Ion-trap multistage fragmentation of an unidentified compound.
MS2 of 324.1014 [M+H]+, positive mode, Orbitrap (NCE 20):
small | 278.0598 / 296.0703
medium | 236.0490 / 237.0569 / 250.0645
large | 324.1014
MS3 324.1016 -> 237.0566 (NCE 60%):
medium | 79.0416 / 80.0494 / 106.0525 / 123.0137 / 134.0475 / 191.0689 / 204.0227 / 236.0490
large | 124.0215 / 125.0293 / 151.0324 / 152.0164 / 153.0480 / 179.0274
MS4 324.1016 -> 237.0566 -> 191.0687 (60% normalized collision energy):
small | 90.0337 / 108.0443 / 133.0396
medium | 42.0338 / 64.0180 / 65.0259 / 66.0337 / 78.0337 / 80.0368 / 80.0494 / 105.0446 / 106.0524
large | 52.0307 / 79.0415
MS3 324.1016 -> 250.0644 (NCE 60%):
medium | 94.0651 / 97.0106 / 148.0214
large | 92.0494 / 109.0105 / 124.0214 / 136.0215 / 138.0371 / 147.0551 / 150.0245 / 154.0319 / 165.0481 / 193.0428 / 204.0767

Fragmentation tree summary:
C14H18N3O4S+ -(C4H7O2)-> C10H11N3O2S+ -(CH2S)-> C9H9N3O2+
C14H18N3O4S+ -(C3H6O2)-> C11H12N3O2S+
FORMULA: C14H17N3O4S
SMILES: CCOC(=O)CSc1c(C)cnc2c1c(=O)n(C)c(=O)n2C
